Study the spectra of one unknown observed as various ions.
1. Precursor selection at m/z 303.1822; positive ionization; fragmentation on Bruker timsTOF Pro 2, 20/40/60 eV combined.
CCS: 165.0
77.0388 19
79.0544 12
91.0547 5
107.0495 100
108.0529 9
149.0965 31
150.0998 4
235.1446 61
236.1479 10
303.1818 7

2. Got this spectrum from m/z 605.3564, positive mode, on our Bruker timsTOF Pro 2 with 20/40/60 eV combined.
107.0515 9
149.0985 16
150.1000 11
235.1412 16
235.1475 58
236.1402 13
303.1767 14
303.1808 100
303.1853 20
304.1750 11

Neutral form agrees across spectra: 302.1749 from 303.1822 as [M+H]+; 302.1746 from 605.3564 as [2M+H]+.
1. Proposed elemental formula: C16H22N4O2
2. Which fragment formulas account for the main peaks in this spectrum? from the [M+H]+ precursor, 235.1446 C13H19N2O2+; 149.0965 C10H13O+; 107.0495 C7H7O+; 79.0544 C6H7+; 77.0388 C6H5+
3. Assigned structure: CC(C)Oc1ccccc1CNC(=O)NCCn1ccnc1
4. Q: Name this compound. 3-[2-(1H-imidazol-1-yl)ethyl]-1-{[2-(propan-2-yloxy)phenyl]methyl}urea
